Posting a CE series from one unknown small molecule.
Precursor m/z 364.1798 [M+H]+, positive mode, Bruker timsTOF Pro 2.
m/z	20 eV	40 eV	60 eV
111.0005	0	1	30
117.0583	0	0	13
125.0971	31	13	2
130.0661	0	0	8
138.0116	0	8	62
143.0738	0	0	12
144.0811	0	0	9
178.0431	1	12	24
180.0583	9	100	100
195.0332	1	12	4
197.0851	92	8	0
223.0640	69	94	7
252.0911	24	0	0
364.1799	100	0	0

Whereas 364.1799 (C19H27ClN3O2+) is the most intense fragment under gentle conditions, 180.0583 (C10H11ClN+) prevails under harsh ones.
1. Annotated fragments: 252.0911 C12H15ClN3O+; 223.0640 C11H12ClN2O+; 197.0851 C10H14ClN2+; 195.0332 C9H8ClN2O+; 180.0583 C10H11ClN+; 178.0431 C10H9ClN+; 143.0738 C10H9N+; 138.0116 C7H5ClN+
2. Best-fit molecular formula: C19H26ClN3O2
3. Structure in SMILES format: C=C(C)C1OCCC1CNC(=O)NC1CCN(c2cccc(Cl)c2)C1
